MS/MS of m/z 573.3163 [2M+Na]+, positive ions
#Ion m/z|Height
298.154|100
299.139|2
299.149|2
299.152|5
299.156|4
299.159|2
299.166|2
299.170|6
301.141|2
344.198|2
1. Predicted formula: C15H21N3O2
2. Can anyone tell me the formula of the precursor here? C30H42N6NaO4+
3. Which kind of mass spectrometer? Bruker timsTOF Pro 2
4. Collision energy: 20/40/60 eV combined
5. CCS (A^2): 254.0
